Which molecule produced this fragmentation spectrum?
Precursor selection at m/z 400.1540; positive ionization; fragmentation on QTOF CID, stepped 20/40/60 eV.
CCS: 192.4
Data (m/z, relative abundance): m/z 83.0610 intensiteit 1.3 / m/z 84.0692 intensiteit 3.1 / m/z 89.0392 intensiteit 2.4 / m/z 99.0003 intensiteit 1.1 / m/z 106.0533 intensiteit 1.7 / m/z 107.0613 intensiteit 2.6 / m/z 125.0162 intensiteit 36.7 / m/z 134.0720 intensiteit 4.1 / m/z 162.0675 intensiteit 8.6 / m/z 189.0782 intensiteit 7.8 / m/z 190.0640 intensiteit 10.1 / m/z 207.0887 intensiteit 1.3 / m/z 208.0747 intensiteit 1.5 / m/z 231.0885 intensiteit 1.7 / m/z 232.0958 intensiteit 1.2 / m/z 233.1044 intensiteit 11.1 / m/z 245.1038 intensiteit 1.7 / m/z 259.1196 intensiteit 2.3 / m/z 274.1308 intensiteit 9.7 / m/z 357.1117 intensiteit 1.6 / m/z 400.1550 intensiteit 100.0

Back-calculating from [M+H]+, 400.1540 - 1.0073 yields a neutral mass of 399.1467 Da.
Mass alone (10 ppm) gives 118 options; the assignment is C20H22ClN5O2, error +1.3 ppm, RDBE 12.
Top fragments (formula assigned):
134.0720 C7H8N3+, loss of C13H15ClN2O2
125.0162 C7H6Cl+, loss of C13H17N5O2; chlorobenzyl
84.0692 C4H8N2+, loss of C16H15ClN3O2
Conclusion: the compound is Cc1cc(C(=O)N2CCN(Cc3cccc(Cl)c3)CC2)c2c(=O)[nH]n(C)c2n1, formula C20H22ClN5O2.
